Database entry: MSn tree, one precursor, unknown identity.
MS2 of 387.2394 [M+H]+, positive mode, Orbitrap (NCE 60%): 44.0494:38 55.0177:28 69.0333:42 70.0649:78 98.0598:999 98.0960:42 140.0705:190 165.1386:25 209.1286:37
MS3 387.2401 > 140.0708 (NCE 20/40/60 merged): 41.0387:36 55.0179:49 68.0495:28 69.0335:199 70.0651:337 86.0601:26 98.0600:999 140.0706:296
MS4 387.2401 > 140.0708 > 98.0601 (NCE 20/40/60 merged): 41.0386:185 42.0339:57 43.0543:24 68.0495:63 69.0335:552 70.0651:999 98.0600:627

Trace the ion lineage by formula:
C21H31N4O3+ -(C14H21N3O)-> C7H10NO2+ -(C2H2O)-> C5H8NO+
{"formula": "C21H30N4O3", "smiles": "CN(CC1CCN(C(=O)Nc2ccccc2)CC1)C(=O)CCN1CCCC1=O"}
